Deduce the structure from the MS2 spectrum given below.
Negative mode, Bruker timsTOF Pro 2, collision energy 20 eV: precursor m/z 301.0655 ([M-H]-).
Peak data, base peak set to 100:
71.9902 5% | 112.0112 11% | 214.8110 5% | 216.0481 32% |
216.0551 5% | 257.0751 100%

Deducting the [M-H]- adduct from the precursor gives 301.0655 + 1.0073 = 302.0728 Da.
10 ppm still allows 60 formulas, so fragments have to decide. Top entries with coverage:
C15H14N2O3S +0.9 ppm, 97%
C12H15FN2O4S -2.9 ppm, 97%
C9H15N6O2PS +4.3 ppm, 97%
C10H14F4N2O2S +5.2 ppm, 97%
C11H13F2N4O2P -5.4 ppm, 97%
Equal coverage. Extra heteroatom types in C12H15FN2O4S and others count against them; C15H14N2O3S stands (+0.9 ppm, RDBE 10).
Diagnostic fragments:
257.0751 C14H13N2OS-, loss of carbon dioxide (CO2)
112.0112 C4H4N2S-, loss of C11H9O3
The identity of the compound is O=C(NCc1nc(C(=O)O)cs1)c1ccc2c(c1)CCC2, formula C15H14N2O3S.
